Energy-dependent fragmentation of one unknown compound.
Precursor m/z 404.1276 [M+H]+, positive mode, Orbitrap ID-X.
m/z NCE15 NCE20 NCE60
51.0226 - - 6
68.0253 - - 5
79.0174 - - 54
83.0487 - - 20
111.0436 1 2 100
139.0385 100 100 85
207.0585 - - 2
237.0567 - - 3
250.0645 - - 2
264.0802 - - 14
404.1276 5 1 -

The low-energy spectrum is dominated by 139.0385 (C7H7O3+), the high-energy spectrum by 111.0436 (C6H7O2+).
{"fragments": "264.0802 C12H14N3O2S+, 139.0385 C7H7O3+, 111.0436 C6H7O2+, 83.0487 C5H7O+, 79.0174 C5H3O+", "formula": "C19H21N3O5S", "smiles": "C(=O)(OC)c1ccc(CSc2c(CCC)cnc3c2c(=O)n(C)c(=O)n3C)o1"}
